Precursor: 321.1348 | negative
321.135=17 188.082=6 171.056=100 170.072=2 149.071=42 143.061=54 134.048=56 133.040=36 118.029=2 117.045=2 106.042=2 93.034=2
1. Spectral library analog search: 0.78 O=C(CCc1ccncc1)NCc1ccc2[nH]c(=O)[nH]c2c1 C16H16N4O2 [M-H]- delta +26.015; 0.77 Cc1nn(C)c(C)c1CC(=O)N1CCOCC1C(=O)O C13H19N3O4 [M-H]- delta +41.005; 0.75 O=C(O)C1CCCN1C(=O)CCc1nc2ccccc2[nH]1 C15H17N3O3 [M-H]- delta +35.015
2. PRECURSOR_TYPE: [M-H]-
3. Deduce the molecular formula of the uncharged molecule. C18H18N4O2
4. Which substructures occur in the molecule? amide; methoxy; benzene ring; imidazole
5. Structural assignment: COc1ccc(C=NNC(=O)CCc2nc3ccccc3[nH]2)cc1
6. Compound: 3-(1H-benzimidazol-2-yl)-N'-(4-methoxybenzylidene)propanohydrazide
7. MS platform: Orbitrap ID-X
8. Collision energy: merged NCE 20/30/60
